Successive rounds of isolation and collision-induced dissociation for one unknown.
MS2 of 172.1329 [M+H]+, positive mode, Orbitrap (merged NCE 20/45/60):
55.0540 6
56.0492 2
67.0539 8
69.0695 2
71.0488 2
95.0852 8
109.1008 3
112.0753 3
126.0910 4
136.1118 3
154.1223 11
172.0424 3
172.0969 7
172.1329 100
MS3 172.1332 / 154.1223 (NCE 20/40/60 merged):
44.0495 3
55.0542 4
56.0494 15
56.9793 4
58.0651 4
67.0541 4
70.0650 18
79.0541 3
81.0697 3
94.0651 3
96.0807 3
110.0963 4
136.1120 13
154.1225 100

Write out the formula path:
C9H18NO2+, minus H2O gives C9H16NO+
Which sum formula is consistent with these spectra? C9H17NO2. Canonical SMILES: C1NCCC(CCC(=O)O)C1C.
